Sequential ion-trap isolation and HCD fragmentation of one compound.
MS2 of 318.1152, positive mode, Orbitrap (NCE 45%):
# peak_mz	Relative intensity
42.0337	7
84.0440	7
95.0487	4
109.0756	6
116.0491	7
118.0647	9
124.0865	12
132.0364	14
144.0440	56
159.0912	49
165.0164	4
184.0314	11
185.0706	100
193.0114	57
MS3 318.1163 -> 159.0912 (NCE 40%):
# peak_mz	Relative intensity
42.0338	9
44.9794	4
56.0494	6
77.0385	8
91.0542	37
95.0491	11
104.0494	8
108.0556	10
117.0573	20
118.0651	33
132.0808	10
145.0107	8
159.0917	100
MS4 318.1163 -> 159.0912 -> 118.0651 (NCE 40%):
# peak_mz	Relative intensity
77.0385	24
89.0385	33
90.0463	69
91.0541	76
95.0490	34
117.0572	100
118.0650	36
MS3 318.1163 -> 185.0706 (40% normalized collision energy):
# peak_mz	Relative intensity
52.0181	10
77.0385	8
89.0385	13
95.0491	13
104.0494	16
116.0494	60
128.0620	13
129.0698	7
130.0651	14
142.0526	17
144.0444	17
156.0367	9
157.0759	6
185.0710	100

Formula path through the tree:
C15H14F2N5O+ -(C5H3F2N3O)-> C10H11N2+ -(C2H3N)-> C8H8N+
C15H14F2N5O+ -(C4H5F2N3)-> C11H9N2O+
1. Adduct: [M+H]+
2. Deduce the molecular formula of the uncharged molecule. C15H13F2N5O
3. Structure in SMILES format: Cc1nn(-c2ccccc2)cc1C(=O)Nc1cnn(C(F)F)c1
